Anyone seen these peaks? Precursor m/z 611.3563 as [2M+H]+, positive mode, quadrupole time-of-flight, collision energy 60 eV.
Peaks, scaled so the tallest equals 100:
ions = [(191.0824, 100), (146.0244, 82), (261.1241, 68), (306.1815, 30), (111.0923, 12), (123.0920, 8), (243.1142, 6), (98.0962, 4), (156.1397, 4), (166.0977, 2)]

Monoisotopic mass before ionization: 305.1739. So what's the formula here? C16H23N3O3. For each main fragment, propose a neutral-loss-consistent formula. 306.1815 C16H24N3O3+, 261.1241 C14H17N2O3+, 243.1142 C14H15N2O2+, 191.0824 C10H11N2O2+, 146.0244 C8H4NO2+, 123.0920 C7H11N2+, 98.0962 C6H12N+. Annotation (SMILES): CN(C)C(=O)Nc1cccc(C(=O)N2CC(O)C(C)(C)C2)c1. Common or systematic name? 1-[3-(4-hydroxy-3,3-dimethylpyrrolidine-1-carbonyl)phenyl]-3,3-dimethylurea.
